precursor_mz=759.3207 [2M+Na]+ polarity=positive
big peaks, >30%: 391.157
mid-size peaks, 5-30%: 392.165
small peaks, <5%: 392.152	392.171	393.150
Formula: C20H24N4OS
Instrument: Bruker timsTOF Pro 2
Collision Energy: 20 eV
Ccs: 257.8
